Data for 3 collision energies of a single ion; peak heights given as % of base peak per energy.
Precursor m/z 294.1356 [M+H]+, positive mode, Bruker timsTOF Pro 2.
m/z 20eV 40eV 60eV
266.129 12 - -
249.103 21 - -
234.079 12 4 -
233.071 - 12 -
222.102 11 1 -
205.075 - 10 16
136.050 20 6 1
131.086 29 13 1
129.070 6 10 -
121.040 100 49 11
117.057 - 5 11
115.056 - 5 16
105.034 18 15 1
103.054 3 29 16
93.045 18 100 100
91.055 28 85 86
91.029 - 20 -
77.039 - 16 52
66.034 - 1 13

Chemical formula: C16H15N5O
Structure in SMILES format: C1CC1(CNC(=O)c1cccn2nnnc12)c1ccccc1
